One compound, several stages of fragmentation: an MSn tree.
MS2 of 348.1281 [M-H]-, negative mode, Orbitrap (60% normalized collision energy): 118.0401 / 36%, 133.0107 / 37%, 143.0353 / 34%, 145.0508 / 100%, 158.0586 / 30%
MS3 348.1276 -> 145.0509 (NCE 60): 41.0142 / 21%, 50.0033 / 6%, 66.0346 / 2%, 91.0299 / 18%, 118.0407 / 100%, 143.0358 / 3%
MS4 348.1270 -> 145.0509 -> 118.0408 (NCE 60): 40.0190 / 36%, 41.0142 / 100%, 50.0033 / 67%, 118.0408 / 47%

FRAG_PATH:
C19H18N5S- -(C12H13NS)-> C7H5N4- -(CHN)-> C6H4N3-
Question: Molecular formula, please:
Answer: C19H19N5S
Question: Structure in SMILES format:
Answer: CN(C)C(CNc1ncnc2cnccc12)c1csc2ccccc12
